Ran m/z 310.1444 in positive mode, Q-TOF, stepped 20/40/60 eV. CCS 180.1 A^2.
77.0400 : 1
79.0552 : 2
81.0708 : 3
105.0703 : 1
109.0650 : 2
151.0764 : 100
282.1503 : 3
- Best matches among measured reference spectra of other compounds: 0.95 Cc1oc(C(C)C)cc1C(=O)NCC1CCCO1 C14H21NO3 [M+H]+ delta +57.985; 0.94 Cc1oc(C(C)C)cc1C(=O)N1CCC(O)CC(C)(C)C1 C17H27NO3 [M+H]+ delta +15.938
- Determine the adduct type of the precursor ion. [M+H-NH3]+
- Formula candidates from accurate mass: C19H22N2O3 (+1.9 ppm), C18H27ClO3 (-3.7 ppm), C13H23N6O2P (+5.1 ppm); 39 CHNOPSFCl formulas within 10 ppm
- Molecular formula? C19H22N2O3
- Write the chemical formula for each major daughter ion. 282.1503 C18H20NO2+; 151.0764 C9H11O2+; 81.0708 C6H9+
- Structural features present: amide; benzene ring; furan
- In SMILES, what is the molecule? Cc1oc(C(C)C)cc1C(=O)N1Cc2ccccc2CC1C(N)=O
